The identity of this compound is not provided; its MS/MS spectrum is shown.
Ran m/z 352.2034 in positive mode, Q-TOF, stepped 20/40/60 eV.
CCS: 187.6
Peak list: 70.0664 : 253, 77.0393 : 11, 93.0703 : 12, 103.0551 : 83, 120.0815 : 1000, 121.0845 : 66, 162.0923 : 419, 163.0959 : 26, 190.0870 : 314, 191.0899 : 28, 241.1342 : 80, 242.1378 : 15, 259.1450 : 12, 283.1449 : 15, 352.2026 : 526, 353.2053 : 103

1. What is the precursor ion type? [M+H]+
2. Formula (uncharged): C21H25N3O2
3. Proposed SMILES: O=C(CC1CCCN1)NC(Cc1ccccc1)C(=O)Nc1ccccc1
